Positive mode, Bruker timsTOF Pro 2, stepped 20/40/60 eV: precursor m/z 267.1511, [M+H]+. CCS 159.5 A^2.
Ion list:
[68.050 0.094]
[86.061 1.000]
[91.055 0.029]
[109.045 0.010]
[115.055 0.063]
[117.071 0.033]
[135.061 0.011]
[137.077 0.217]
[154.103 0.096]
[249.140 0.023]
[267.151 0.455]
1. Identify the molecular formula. C14H19FN2O2
2. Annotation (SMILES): Cc1cc(F)ccc1CCNC(=O)C1CC(O)CN1
3. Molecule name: N-[2-(4-fluoro-2-methylphenyl)ethyl]-4-hydroxypyrrolidine-2-carboxamide
